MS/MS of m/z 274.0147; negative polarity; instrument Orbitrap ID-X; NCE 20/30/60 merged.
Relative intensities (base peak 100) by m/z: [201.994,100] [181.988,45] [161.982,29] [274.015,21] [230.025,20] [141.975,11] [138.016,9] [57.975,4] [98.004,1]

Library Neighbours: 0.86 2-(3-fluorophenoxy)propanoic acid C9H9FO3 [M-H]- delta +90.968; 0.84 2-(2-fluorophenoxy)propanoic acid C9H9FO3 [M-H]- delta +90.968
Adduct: [M-H]-
Formula: C11H8F3NO2S
Neutral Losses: CO2 (carbon dioxide) to 230.025
Smiles: O=C(O)CCc1nc2cc(C(F)(F)F)ccc2s1
Name: 3-[5-(trifluoromethyl)-1,3-benzothiazol-2-yl]propanoic acid
